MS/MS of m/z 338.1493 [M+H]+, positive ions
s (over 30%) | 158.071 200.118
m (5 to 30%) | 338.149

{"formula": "C19H19N3O3", "fragments": "200.118 C12H14N3+, 158.071 C9H8N3+", "smiles": "CC(C)n1nccc1-c1ncccc1COc1cccc(O)c1C=O", "name": "Voxelotor", "instrument": "Orbitrap ID-X", "collision_energy": "15% (normalized)"}
